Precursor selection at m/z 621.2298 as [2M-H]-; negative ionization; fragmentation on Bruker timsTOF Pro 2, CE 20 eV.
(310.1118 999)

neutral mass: 311.1191
formula: C15H21NO4S
rdbe: 6
